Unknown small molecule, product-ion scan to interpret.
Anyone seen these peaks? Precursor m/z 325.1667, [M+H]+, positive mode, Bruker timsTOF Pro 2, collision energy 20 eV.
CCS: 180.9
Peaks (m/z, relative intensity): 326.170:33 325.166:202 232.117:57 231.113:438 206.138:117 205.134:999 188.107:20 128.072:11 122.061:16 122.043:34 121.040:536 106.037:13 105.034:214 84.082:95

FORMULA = C18H20N4O2
SMILES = O=C(NC1CCN(C(=O)Nc2cccnc2)CC1)c1ccccc1
